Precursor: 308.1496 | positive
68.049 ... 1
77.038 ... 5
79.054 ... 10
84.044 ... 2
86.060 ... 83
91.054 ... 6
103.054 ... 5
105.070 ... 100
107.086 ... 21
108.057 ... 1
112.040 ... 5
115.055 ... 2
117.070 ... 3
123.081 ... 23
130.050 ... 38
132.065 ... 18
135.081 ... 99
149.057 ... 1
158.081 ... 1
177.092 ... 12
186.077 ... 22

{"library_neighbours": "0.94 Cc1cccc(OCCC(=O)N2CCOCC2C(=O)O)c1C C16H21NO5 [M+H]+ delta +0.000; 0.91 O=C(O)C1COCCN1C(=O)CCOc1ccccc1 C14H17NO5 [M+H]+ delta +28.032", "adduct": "[M+H]+", "neutral_mass": "307.1420", "candidate_formulas": "C16H21NO5 (+1.1 ppm), C9H18F5N5O (-2.7 ppm), C11H22ClN5O3 (+3.9 ppm), C10H22N5O4P (+4.5 ppm); 26 CHNOPSFCl formulas within 10 ppm", "formula": "C16H21NO5", "smiles": "Cc1cc(C)cc(OCCC(=O)N2CCOCC2C(=O)O)c1", "instrument": "Bruker timsTOF Pro 2", "collision_energy": "40 eV", "ccs": "177.6"}
